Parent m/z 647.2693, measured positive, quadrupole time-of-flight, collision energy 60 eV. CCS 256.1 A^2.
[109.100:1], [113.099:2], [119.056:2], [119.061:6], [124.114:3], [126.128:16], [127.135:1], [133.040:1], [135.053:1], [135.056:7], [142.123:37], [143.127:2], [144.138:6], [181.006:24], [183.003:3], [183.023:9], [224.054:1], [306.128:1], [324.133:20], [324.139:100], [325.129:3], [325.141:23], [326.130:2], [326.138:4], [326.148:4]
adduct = [2M+H]+
formula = C15H21N3O3S
fragments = 181.006 C7H5N2O2S+; 142.123 C8H16NO+; 126.128 C8H16N+
smiles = CC1(C)CC(O)CCN(S(=O)(=O)c2c[nH]c3ncccc23)C1
